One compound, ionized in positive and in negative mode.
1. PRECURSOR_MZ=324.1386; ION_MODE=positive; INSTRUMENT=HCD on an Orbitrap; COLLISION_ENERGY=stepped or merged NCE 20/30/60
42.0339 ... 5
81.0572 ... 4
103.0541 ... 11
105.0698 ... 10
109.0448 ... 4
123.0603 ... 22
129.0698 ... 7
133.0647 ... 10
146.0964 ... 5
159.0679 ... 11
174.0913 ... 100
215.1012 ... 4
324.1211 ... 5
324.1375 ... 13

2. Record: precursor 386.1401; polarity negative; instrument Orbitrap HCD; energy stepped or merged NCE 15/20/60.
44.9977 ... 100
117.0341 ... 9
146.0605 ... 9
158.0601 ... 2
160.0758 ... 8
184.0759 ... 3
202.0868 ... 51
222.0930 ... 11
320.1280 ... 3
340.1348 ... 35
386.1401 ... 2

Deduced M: 341.1419 from 324.1386 as [M+H-H2O]+, 341.1419 from 386.1401 as [M+HCOO]-.
Top-ranked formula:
C20H20FNO3
Which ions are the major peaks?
from the [M+HCOO]- precursor, 340.1348 C20H19FNO3-, 222.0930 C12H13FNO2-, 202.0868 C12H12NO2-, 146.0605 C9H8NO-, 117.0341 C8H5O-
Annotation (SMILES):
CC(O)(CNC(=O)CCc1ccccc1F)c1cc2ccccc2o1
Can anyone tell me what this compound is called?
N-[2-(1-benzofuran-2-yl)-2-hydroxypropyl]-3-(2-fluorophenyl)propanamide
